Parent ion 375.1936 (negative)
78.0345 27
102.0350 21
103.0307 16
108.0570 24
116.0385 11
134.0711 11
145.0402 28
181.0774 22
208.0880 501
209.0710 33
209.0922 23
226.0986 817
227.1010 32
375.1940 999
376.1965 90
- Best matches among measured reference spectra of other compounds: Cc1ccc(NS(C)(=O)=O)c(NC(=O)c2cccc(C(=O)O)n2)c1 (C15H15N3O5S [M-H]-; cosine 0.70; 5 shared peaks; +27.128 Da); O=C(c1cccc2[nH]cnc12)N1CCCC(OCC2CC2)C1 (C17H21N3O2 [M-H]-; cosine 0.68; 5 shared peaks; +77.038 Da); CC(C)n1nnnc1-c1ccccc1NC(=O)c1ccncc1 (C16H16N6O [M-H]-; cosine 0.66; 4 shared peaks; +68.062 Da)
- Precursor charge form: [M-H]-
- Formulas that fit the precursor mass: C21H24N6O (-0.8 ppm), C20H37ClS2 (-4.4 ppm), C10H27ClF2N10O (-4.6 ppm), C20H29ClN4O (-5.6 ppm), C13H31ClF2N6S (+5.7 ppm); 59 CHNOPSFCl formulas within 10 ppm
- What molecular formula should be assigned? C21H24N6O
- Compute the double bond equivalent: 13
- Predicted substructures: amide, aniline nitrogen, benzene ring, pyridine
- SMILES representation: O=C(NCCc1nnc2n1CCCC2)c1ccccc1NCc1cccnc1
- Instrument: Bruker timsTOF Pro 2
- Which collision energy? 20/40/60 eV combined
- CCS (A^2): 184.8
